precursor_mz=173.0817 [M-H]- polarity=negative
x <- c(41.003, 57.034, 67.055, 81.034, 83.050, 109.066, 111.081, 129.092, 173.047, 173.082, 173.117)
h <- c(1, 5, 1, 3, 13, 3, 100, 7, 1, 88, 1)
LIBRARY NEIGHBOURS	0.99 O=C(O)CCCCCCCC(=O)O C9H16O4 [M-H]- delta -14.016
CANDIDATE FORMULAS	C8H14O4 (-1.3 ppm)
FORMULA	C8H14O4
FRAGMENTS	129.092 C7H13O2-; 111.081 C7H11O-; 109.066 C7H9O-; 83.050 C5H7O-; 81.034 C5H5O-; 57.034 C3H5O-
RDBE	2
CLASS	Fatty Acyls / Fatty acids and conjugates
NP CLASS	Fatty acids; Fatty Acids and Conjugates; Dicarboxylic acids
SMILES	O=C(O)CCCCCCC(=O)O
NAME	Octanedioic acid
REPORTED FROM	Stellaria dichotoma, Rhodiola sacra and 2 more
INSTRUMENT	Orbitrap ID-X
COLLISION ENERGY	merged NCE 20/30/60
